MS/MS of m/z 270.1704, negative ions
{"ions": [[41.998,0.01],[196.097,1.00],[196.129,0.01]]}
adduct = [M-H]-
formula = C14H25NO4
groups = carboxylic acid, carbamate
name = Boc-dl-cha-oh
smiles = CC(C)(C)OC(=O)NC(CC1CCCCC1)C(=O)O
instrument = Orbitrap ID-X
collision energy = NCE 15
